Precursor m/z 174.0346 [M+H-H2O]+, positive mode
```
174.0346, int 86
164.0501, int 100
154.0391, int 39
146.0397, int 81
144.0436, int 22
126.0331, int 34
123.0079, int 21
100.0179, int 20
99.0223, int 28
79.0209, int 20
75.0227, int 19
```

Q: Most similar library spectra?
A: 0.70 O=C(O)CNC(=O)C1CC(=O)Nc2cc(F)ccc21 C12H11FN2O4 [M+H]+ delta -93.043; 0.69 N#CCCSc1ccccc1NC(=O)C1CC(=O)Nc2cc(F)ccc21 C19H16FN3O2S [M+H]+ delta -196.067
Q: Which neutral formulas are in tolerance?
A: C10H6FNO2 (-1.9 ppm), C5H7ClFN5 (+2.5 ppm), C13H5NO (+4.1 ppm)
Q: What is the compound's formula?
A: C10H6FNO2
Q: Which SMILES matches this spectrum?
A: O=C(O)c1cc(F)cc2cccnc12
Q: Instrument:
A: Orbitrap ID-X
Q: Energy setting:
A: merged NCE 20/30/60
